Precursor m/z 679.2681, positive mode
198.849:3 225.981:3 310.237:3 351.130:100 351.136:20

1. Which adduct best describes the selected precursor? [2M+Na]+
2. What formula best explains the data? C16H19F3N2O2
3. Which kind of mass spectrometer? Bruker timsTOF Pro 2
4. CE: 20 eV
5. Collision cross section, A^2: 244.8
